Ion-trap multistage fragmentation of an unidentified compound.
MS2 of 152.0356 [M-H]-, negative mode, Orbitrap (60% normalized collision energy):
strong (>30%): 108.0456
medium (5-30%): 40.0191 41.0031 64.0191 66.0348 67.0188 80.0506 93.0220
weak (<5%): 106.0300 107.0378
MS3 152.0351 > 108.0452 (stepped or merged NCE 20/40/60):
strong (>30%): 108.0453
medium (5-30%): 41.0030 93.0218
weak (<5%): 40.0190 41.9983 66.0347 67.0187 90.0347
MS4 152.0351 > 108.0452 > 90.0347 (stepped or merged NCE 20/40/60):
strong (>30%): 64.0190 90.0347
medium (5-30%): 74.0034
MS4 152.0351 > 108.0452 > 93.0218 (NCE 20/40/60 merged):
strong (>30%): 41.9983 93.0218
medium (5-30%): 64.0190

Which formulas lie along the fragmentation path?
C7H6NO3- -(CO2)-> C6H6NO- -(H2O)-> C6H4N-
C7H6NO3- -(CO2)-> C6H6NO- -(CH3)-> C5H3NO-
Q: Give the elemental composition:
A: C7H7NO3
Q: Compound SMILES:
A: C(=O)(O)c1cc(C)cc(=O)[nH]1
